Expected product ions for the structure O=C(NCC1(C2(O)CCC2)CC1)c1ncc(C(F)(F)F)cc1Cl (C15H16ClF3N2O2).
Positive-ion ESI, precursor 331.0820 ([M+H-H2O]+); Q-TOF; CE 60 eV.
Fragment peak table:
77.0387:34%,
79.0543:37%,
91.0547:69%,
105.0700:14%,
159.9764:32%,
179.9829:100%
CCS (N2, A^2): 168.2
